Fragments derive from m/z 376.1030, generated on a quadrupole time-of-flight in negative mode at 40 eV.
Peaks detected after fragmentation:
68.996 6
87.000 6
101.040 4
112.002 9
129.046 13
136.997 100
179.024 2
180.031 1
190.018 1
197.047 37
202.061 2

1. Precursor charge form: [M-H]-
2. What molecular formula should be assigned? C17H14F3N5O2
3. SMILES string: O=C(NC1(c2noc(C(F)(F)F)n2)CCCC1)c1cnnc2ccccc12
